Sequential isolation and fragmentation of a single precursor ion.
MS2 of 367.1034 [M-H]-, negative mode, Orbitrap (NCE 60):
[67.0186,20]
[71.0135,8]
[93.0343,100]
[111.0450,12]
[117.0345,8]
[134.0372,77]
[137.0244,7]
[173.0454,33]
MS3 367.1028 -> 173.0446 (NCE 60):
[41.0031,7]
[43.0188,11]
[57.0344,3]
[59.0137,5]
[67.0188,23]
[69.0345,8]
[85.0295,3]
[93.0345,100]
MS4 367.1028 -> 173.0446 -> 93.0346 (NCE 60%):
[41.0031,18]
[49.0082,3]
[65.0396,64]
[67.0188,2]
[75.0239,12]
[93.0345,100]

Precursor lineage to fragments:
C17H19O9- -(C10H10O4)-> C7H9O5- -(CH4O4)-> C6H5O-
Give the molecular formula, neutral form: C17H20O9
Compound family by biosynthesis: Shikimates and Phenylpropanoids / Phenylpropanoids (C6-C3) / Cinnamic acids and derivatives
Top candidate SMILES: COc1cc(C=CC(=O)OC2C(O)CC(O)(C(=O)O)CC2O)ccc1O
Structure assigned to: 4-Feruloylquinic acid
